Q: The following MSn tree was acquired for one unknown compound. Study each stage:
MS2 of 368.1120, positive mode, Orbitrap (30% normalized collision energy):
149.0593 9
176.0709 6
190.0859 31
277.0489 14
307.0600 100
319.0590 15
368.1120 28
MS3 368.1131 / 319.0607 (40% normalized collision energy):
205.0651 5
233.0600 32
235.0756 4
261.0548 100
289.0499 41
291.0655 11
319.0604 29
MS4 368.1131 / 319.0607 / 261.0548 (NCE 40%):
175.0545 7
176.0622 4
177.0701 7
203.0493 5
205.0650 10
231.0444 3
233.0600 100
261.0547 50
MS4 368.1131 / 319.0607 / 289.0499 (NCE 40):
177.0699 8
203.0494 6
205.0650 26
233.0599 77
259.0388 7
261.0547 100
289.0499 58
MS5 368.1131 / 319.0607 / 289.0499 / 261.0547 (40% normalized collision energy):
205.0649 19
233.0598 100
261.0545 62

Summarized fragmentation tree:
C20H18NO6+, minus CH7NO gives C19H11O5+, minus C2H2O2 gives C17H9O3+
C20H18NO6+, minus CH7NO gives C19H11O5+, minus CH2O gives C18H9O4+, minus CO gives C17H9O3+
- What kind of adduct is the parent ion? [M+H]+
- What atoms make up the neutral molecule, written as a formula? C20H17NO6
- To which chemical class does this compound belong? Alkaloids and derivatives / Phthalide isoquinolines
- Structure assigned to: bicuculline
- Give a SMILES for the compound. CN1CCc2cc3c(cc2C1C1OC(=O)c2c1ccc1c2OCO1)OCO3
